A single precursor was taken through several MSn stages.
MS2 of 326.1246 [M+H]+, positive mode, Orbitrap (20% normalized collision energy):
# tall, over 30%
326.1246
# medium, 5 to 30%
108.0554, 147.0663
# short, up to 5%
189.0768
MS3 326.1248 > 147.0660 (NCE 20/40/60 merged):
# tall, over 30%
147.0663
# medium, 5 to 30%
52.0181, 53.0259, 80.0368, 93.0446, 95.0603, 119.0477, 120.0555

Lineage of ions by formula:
C16H16N5O3+ -(C9H9NO3)-> C7H7N4+
FORMULA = C16H15N5O3
SMILES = c1c(NC(=O)CCNc2cnc3cnccn23)ccc2c1OCO2
NAME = N-(2H-1,3-BENZODIOXOL-5-YL)-3-({IMIDAZO[1,2-A]PYRAZIN-3-YL}AMINO)PROPANAMIDE
